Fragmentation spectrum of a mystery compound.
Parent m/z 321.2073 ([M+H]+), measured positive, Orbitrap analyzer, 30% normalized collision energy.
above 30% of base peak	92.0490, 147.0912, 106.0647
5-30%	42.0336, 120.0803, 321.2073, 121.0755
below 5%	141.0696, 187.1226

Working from [M+H]+: M = 321.2073 - 1.0073 = 320.2000 Da.
9 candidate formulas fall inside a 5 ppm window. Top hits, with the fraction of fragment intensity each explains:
C20H24N4 -0.2 ppm, 100%
C10H22F2N10 +1.0 ppm, 67%
C12H28N6O2S +1.8 ppm, 5%
C17H25FN4O -3.8 ppm, 100%
C19H28O4 +3.9 ppm, 0%
Candidate C20H24N4 preferred (-0.2 ppm, RDBE 11); candidates such as C17H25FN4O achieve the same coverage only with more heteroatom kinds.
Going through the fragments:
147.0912 C9H11N2+, loss of C11H14N2
121.0755 C7H9N2+, loss of C13H16N2
120.0803 C8H10N+, loss of C12H15N3
106.0647 C7H8N+, loss of C13H17N3
92.0490 C6H6N+, loss of C14H19N3
42.0336 C2H4N+, loss of C18H21N3
Putative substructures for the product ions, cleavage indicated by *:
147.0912 *C1CN(Cc2cccnc2)C1
92.0490 *Cc1cccnc1
Everything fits CC(C)(C)c1nc2ccccc2n1C1CN(Cc2cccnc2)C1, a C20H24N4 molecule.
